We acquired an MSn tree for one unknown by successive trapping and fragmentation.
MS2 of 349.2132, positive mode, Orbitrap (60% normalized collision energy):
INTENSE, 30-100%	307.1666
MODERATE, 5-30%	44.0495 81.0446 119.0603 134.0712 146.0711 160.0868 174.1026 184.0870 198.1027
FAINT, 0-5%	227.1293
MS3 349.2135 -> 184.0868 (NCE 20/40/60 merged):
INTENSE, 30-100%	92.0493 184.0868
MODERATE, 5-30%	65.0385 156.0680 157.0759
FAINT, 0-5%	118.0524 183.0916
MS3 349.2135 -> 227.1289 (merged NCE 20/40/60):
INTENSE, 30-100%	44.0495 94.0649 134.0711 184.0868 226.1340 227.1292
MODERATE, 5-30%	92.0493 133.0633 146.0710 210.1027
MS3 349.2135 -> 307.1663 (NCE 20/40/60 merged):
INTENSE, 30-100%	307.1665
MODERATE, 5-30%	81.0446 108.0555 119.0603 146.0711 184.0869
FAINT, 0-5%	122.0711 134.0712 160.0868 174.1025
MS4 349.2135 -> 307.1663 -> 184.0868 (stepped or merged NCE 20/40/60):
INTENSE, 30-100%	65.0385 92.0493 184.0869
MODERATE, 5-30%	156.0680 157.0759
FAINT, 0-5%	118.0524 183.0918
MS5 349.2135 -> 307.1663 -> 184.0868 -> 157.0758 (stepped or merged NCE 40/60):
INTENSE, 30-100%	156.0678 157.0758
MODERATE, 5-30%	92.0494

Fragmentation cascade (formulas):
C20H25N6+ -(C9H15N3)-> C11H10N3+
C20H25N6+ -(C7H10N2)-> C13H15N4+
C20H25N6+ -(C3H6)-> C17H19N6+ -(C6H9N3)-> C11H10N3+ -(CHN)-> C10H9N2+
Which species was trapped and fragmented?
[M+H]+
Molecular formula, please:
C20H24N6
SMILES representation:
CC(C)n1c(N2CC3CN(c4ccncn4)CC3C2)nc2ccccc21
Structure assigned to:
1-(propan-2-yl)-2-[5-(pyrimidin-4-yl)-octahydropyrrolo[3,4-c]pyrrol-2-yl]-1H-1,3-benzodiazole
